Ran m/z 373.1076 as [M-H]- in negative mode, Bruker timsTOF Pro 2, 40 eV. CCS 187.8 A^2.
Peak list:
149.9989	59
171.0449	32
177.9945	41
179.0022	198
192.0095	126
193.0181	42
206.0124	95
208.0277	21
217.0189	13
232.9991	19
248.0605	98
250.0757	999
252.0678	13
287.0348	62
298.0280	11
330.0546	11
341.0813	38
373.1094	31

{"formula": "C18H19ClN4O3", "smiles": "CCCN(Cc1nc2cc(Cl)ccc2c(=O)[nH]1)C(=O)c1c(C)noc1C"}
